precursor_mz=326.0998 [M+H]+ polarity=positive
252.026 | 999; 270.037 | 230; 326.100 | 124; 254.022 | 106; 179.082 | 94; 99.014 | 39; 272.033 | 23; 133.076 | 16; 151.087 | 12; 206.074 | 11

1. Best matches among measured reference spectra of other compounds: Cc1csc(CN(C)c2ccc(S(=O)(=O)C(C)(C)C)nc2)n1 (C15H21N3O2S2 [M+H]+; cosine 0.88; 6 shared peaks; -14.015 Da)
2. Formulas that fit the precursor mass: C7H16F4N5O3P (-0.5 ppm), C14H19N3O2S2 (+2.0 ppm), C11H12FN7O4 (-2.9 ppm), C11H18ClF2N5S (-4.4 ppm); 61 CHNOPSFCl formulas within 10 ppm
3. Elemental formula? C14H19N3O2S2
4. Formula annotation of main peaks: 270.037 C10H12N3O2S2+, 252.026 C10H10N3OS2+, 99.014 C4H5NS+
5. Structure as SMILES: CN(Cc1nccs1)c1ccc(S(=O)(=O)C(C)(C)C)nc1
6. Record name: N-methyl-6-(2-methylpropane-2-sulfonyl)-N-[(1,3-thiazol-2-yl)methyl]pyridin-3-amine
7. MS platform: Bruker timsTOF Pro 2
8. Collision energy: 20 eV
9. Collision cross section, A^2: 175.1
